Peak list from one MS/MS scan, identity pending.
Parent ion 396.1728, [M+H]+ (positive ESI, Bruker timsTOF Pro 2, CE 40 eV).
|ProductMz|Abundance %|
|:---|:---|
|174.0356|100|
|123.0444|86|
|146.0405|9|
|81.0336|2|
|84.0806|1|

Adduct [M+H]+ -> M = 396.1728 - 1.0073 = 395.1655 Da
Accurate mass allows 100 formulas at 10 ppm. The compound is C22H22FN3O3 (+2.5 ppm, 13 rings plus double bonds).
Breaking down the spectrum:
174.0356 C10H5FNO+, loss of C12H18N2O2
146.0405 C9H5FN+, loss of C13H18N2O3
123.0444 C7H7O2+, loss of C15H16FN3O
The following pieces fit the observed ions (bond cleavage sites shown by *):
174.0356 *C(=O)c1cc(F)cc2cccnc12
146.0405 *c1cc(F)cc2cccnc12
123.0444 *C(=O)c1cc(C)oc1C
Our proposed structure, Cc1cc(C(=O)NC2CCN(C(=O)c3cc(F)cc4cccnc34)CC2)c(C)o1, matches the formula C22H22FN3O3.
